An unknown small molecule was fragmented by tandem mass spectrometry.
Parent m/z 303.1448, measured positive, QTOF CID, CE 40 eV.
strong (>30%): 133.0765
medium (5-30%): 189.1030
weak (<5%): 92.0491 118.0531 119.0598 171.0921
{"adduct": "[M+H]+", "formula": "C15H18N4O3", "groups": "lactam; methoxy; aniline nitrogen; benzene ring", "smiles": "COCc1noc(CN2CC(C)C(=O)Nc3ccccc32)n1", "name": "5-{[3-(methoxymethyl)-1,2,4-oxadiazol-5-yl]methyl}-3-methyl-2,3,4,5-tetrahydro-1H-1,5-benzodiazepin-2-one"}
